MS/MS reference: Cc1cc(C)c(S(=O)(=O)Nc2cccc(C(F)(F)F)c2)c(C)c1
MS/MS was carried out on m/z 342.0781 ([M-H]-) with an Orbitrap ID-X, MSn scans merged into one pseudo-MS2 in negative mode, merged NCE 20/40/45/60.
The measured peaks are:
- 98.0035/8
- 118.0097/6 = C7HFN-
- 120.0254/2 = C7H3FN-
- 135.0812/2
- 138.0160/8 = C7H2F2N-
- 158.0222/27 = C7H3F3N-
- 159.0299/47
- 160.0379/12 = C7H5F3N-
- 165.0376/2 = C9H9OS-
- 218.0970/8
- 222.9914/2
- 238.1030/10
- 258.1089/7
- 342.0764/100
